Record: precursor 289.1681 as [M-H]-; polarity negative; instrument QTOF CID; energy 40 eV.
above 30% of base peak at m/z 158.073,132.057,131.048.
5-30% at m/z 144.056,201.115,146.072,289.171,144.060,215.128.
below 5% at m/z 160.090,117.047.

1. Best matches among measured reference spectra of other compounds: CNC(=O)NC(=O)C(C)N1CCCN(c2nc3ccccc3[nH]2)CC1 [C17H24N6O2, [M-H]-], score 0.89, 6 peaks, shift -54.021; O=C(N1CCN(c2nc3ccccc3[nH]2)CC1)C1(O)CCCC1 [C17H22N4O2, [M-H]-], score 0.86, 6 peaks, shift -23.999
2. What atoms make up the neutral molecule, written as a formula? C15H22N4O2
3. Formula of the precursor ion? C15H21N4O2-
4. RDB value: 7
5. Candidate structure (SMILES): COCC(O)CN1CCN(c2nc3ccccc3[nH]2)CC1
6. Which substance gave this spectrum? (2R)-1-[4-(1H-1,3-benzodiazol-2-yl)piperazin-1-yl]-3-methoxypropan-2-ol
